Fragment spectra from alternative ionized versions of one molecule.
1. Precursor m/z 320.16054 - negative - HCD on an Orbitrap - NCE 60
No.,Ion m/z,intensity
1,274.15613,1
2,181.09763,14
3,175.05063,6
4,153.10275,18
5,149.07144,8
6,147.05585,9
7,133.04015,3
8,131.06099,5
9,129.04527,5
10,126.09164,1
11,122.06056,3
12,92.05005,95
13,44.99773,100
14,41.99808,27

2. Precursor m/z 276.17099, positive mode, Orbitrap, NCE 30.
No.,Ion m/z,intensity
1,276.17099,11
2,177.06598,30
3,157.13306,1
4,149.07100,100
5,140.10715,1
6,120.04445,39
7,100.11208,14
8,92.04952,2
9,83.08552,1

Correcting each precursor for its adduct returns 275.1623 from 320.16054 as [M+HCOO]-; 275.1637 from 276.17099 as [M+H]+.
Identify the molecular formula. C15H21N3O2. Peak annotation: from the [M+HCOO]- precursor, 181.09763 C9H13N2O2-, 153.10275 C8H13N2O-, 147.05585 C8H7N2O-, 92.05005 C6H6N-, 41.99808 CNO-. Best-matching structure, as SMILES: Cc1ncccc1C(=O)NCC(=O)NC1CCCCC1.
